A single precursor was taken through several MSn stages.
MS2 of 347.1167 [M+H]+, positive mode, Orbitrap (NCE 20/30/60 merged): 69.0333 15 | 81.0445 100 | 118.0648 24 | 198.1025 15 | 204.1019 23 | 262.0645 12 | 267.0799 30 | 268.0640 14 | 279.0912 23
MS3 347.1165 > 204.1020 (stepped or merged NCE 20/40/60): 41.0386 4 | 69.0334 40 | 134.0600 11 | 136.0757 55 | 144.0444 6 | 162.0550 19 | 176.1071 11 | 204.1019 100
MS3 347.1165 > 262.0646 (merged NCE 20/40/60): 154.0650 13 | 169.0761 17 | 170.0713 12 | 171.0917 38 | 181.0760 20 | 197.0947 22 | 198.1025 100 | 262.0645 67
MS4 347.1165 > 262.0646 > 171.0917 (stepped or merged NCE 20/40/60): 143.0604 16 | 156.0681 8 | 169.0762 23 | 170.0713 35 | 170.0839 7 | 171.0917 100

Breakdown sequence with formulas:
C16H19N4O3S+ -(C4H7NO)-> C12H12N3O2S+
FORMULA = C16H18N4O3S
SMILES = O=C(C1CC1)N1CCc2ccc(S(=O)(=O)NCc3ccn[nH]3)cc21
